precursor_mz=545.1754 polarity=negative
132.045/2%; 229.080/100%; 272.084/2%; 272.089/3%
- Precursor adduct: [2M-H]-
- Neutral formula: C11H13F2N3O3
- Fragment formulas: 229.080 C10H11F2N2O2-
- Which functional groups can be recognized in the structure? amide, urea, benzene ring
- Which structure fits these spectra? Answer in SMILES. Cc1c(NC(=O)CNC(N)=O)cccc1OC(F)F
- Which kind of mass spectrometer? Bruker timsTOF Pro 2
- CE: 40 eV
- CCS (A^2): 213.5
